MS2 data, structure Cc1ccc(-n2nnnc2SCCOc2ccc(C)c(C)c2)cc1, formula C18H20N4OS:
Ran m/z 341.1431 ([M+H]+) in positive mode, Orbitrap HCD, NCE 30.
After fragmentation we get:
105.0697: 5 [C8H9+]
121.1011: 11 [C9H13+]
125.0418: 4
131.0603: 23
133.0760: 10
149.0961: 20 [C10H13O+]
153.0368: 100
163.0324: 44
164.0403: 13
165.0481: 16
181.0683: 24 [C10H13OS+]
191.0638: 30
